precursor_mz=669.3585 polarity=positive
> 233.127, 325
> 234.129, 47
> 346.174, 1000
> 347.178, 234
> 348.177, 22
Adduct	[2M+Na]+
Neutral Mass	323.1845
Formula	C16H25N3O4
Smiles	O1CCN(C(=O)c2cc(C(C)C)n(C(C)(C)C)n2)C(C(=O)O)C1
Instrument	Bruker timsTOF Pro 2
Collision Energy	40 eV
Ccs	259.2
